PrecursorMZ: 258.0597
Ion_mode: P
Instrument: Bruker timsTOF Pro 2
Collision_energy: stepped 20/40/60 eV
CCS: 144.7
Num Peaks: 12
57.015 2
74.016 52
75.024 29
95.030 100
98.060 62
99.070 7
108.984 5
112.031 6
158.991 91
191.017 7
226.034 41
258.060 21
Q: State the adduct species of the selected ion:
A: [M+H-CH3OH]+
Q: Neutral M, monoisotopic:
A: 289.0784
Q: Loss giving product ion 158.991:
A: C5H9NO
Q: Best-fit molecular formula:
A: C12H16FNO4S
Q: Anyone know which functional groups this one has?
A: methoxy, sulfonamide, benzene ring, pyrrolidine, aryl fluoride
Q: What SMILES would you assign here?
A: COC1CN(S(=O)(=O)c2ccccc2F)CC1OC
